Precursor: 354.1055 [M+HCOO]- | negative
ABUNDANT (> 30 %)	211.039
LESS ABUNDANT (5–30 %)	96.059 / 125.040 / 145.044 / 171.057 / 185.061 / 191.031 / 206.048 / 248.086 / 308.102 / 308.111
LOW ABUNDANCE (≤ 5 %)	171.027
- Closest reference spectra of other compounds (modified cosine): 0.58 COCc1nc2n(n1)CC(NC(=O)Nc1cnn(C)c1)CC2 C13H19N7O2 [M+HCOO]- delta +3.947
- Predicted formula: C15H14F3N3O
- Exercise: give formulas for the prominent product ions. 308.102 C15H13F3N3O-, 211.039 C11H6F3O-, 206.048 C13H6N2O-, 191.031 C11H5F2O-, 125.040 C10H5-
- What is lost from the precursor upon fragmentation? CH2O2 (formic acid from the adduct) to 308.102
- RDBE: 9
- Identify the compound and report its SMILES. Cn1cc(NC(=O)C2CC2c2ccccc2C(F)(F)F)cn1
- Which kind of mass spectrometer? Bruker timsTOF Pro 2
- CE: 40 eV
- Collision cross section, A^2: 180.8
